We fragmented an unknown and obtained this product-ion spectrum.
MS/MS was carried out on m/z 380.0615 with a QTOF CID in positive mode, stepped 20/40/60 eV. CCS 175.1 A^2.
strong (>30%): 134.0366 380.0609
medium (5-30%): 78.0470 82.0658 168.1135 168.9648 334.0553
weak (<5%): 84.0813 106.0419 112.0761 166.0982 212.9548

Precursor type [M+H]+; M(neutral) = 380.0615 - 1.0073 = 379.0542 Da.
Allowing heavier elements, C16H18BrN3O3 fits at +2.8 ppm (RDBE 9).
Key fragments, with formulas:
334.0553 C15H17BrN3O+, loss of formic acid (or H2O + CO) (CH2O2)
168.9648 C7H6Br+, loss of C9H13N3O3
168.1135 C8H14N3O+, loss of C8H5BrO2
112.0761 C6H10NO+, loss of C10H9BrN2O2
84.0813 C5H10N+, loss of C11H9BrN2O3; tetrahydropyridinium (piperidine type)
82.0658 C5H8N+, loss of C11H11BrN2O3
78.0470 C6H6+, loss of C10H13BrN3O3
Fragments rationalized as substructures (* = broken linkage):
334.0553 *C(c1ccccc1Br)N1CCC(c2nc(C)no2)CC1
168.9648 *C(*)c1ccccc1Br
168.1135 *N1CCC(c2nc(C)no2)CC1
84.0813 *C1CCN(*)CC1
Everything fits o1nc(C)nc1C1CCN(C(C(=O)O)c2ccccc2Br)CC1, a C16H18BrN3O3 molecule.
